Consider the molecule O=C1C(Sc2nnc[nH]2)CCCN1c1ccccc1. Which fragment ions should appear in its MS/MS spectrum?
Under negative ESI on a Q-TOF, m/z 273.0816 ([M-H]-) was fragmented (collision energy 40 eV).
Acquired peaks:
Major (above 30% of base peak) at m/z 98.9888; 99.9962 [C2H2N3S-].
Moderate (5-30%) at m/z 70.9824.
